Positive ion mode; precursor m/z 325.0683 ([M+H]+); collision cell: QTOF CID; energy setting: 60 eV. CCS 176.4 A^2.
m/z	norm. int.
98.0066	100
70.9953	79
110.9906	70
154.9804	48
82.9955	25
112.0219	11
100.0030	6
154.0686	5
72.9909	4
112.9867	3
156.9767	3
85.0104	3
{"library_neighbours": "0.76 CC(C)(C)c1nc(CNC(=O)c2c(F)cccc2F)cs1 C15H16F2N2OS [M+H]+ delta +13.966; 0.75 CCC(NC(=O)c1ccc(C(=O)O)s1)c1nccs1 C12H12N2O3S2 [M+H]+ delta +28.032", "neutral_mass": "324.0602", "formula": "C14H16N2O3S2", "precursor_ion": "C14H17N2O3S2+", "fragments": "154.9804 C6H3O3S+, 112.0219 C5H6NS+, 110.9906 C5H3OS+, 98.0066 C4H4NS+, 82.9955 C4H3S+", "smiles": "CC(C)(C)c1nc(CNC(=O)c2ccc(C(=O)O)s2)cs1", "name": "5-{[(2-tert-butyl-1,3-thiazol-4-yl)methyl]carbamoyl}thiophene-2-carboxylic acid"}
